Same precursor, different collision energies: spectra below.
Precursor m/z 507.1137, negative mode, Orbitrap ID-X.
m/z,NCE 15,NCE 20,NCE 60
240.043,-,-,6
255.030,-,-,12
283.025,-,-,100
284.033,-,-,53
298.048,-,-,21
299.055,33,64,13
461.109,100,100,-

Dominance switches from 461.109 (C22H21O11-) to 283.025 (C15H7O6-) across the collision energy range.
ADDUCT: [M+HCOO]-
FORMULA: C22H22O11
CLASS: Isoflavonoids
SMILES: COc1c(OC2OC(CO)C(O)C(O)C2O)cc2occ(-c3ccc(O)cc3)c(=O)c2c1O
NAME: Tectoridin
